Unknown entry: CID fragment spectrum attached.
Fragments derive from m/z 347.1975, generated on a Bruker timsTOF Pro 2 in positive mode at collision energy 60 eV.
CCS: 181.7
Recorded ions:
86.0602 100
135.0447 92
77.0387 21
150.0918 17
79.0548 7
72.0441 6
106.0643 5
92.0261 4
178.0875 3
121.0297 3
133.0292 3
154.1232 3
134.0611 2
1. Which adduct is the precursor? [M+H]+
2. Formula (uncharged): C19H26N2O4
3. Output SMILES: CN(C)C(=O)COc1ccccc1C(=O)N1CCCC2(CCOC2)C1
